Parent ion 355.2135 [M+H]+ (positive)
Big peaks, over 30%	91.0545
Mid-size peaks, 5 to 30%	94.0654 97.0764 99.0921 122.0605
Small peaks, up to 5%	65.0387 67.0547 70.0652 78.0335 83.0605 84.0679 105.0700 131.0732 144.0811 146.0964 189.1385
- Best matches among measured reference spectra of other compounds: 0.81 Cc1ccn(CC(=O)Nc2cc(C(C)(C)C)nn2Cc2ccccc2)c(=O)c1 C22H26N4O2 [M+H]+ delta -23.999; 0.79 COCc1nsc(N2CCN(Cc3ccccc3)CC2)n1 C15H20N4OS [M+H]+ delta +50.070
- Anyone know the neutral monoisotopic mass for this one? 354.2056
- So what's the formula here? C20H26N4O2
- Determine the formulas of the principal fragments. 122.0605 C7H8NO+; 105.0700 C8H9+; 99.0921 C5H11N2+; 97.0764 C5H9N2+; 94.0654 C6H8N+; 91.0545 C7H7+; 70.0652 C4H8N+; 65.0387 C5H5+
- What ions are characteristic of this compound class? 91.0545 = benzyl/tropylium
- Substructure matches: amide, methoxy, tertiary amine, benzene ring, pyridine, piperazine
- Which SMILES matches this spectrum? COc1ccc(CNC(=O)CN2CCN(Cc3ccccc3)CC2)cn1
- MS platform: Bruker timsTOF Pro 2
- Collision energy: 60 eV
- CCS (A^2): 187.4
